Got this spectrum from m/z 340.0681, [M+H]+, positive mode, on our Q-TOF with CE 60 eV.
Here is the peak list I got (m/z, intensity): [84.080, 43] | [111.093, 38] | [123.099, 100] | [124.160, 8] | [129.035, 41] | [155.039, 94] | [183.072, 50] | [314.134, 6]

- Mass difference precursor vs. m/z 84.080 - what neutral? C10H8O4S2
- What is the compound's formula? C15H17NO4S2
- Substructures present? carboxylic acid; sulfonamide; benzene ring; piperidine; thiophene
- Propose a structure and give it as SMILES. C1(C(=O)O)C(C)CCCN1S(=O)(=O)c1csc2ccccc12
